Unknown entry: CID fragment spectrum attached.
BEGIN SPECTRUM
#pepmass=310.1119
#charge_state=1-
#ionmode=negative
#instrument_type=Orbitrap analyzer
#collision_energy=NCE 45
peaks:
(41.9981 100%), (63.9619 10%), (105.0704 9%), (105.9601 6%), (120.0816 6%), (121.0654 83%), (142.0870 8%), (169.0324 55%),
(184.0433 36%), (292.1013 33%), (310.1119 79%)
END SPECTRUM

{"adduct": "[M-H]-", "formula": "C15H21NO4S", "groups": "amide; sulfonamide; benzene ring", "smiles": "Cc1ccc(S(=O)(=O)NC(=O)C2CCOC(C)C2)c(C)c1"}
